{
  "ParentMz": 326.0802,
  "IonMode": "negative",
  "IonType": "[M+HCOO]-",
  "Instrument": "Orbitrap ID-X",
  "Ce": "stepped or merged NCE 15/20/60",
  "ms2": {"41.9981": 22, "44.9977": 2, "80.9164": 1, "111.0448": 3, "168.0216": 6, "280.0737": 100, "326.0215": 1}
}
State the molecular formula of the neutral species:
C14H16ClNO3
Hallmark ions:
41.9981 = cyanate
Structural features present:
carboxylic acid, amide, benzene ring, aryl chloride
Candidate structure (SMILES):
Cc1ccc(C(=O)NC2CCC(C(=O)O)C2)cc1Cl
